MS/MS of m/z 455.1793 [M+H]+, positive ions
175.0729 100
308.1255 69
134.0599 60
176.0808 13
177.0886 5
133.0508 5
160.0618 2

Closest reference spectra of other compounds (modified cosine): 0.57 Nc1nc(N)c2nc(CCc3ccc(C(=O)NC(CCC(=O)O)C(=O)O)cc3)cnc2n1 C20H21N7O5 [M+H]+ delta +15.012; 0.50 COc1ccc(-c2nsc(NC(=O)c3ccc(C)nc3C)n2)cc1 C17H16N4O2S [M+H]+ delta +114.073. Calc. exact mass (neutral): 454.1713. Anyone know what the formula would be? C20H22N8O5. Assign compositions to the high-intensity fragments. 308.1255 C15H14N7O+; 177.0886 C7H9N6+; 175.0729 C7H7N6+; 134.0599 C8H8NO+. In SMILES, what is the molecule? CN(Cc1cnc2nc(N)nc(N)c2n1)c1ccc(C(=O)NC(CCC(=O)O)C(=O)O)cc1. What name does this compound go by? methotrexate. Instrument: Orbitrap ID-X. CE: stepped or merged NCE 20/30/60.
